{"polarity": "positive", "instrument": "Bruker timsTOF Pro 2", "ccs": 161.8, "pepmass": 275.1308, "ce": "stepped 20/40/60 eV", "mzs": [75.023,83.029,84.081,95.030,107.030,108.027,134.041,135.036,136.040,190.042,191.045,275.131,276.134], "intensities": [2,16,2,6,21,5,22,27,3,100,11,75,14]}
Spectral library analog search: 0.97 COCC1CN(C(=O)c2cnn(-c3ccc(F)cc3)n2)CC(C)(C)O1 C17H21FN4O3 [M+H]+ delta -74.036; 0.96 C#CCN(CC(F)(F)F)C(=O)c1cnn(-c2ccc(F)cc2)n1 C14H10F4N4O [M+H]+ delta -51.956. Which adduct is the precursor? [M+H]+. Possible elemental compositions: C6H17ClF2N8 (+0.9 ppm), C14H15FN4O (+1.9 ppm), C12H20FN2O2P (-4.1 ppm), C13H19FO5 (+6.8 ppm), C10H21ClF2N2O2 (-8.9 ppm); 21 CHNOPSFCl formulas within 10 ppm. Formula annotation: C14H15FN4O. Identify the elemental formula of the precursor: C14H16FN4O+. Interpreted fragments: 190.042 C9H5FN3O+, 95.030 C6H4F+. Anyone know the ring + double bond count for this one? 9. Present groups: amide, benzene ring, piperidine, aryl fluoride. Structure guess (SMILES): O=C(c1cnn(-c2ccc(F)cc2)n1)N1CCCCC1. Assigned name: 1-[2-(4-fluorophenyl)-2H-1,2,3-triazole-4-carbonyl]piperidine.
